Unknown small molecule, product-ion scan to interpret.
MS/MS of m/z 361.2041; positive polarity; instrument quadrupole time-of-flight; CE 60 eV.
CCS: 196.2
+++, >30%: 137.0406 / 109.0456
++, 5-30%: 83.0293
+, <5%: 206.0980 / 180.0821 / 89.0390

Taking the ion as [M+H]+, the neutral mass is 361.2041 - 1.0073 = 360.1968 Da.
Note: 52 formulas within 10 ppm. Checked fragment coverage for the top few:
C12H25FN10S 0.0 ppm, 100%
C19H25FN4O2 +1.9 ppm, 100%
C12H22F2N10O +6.1 ppm, 100%
Candidates C19H25FN4O2 and C12H25FN10S explain the spectrum equally; C19H25FN4O2 is correct (+1.9 ppm, RDBE 9).
Fragment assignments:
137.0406 C8H6FO+, loss of C11H20N4O
109.0456 C7H6F+, loss of C12H20N4O2; fluorobenzyl
The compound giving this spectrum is 1-(3-fluoro-4-methylbenzoyl)-4-{[3-(2-methylpropyl)-1,2,4-oxadiazol-5-yl]methyl}piperazine, C19H25FN4O2, SMILES CC(C)Cc1noc(CN2CCN(C(=O)c3ccc(C)c(F)c3)CC2)n1.
